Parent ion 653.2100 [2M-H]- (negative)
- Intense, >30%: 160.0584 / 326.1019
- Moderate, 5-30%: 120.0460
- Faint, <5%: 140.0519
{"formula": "C16H16F3NO3", "precursor_ion": "C32H31F6N2O6-", "fragments": "160.0584 C7H8F2NO-; 120.0460 C7H6NO-", "groups": "carboxylic acid; amide; benzene ring; aryl fluoride", "smiles": "O=C(NCC(C(=O)O)c1ccc(F)cc1)C1CC2(C1)CC2(F)F", "name": "3-({1,1-difluorospiro[2.3]hexan-5-yl}formamido)-2-(4-fluorophenyl)propanoic acid", "instrument": "Bruker timsTOF Pro 2", "collision_energy": "20/40/60 eV combined", "ccs": "246.6"}
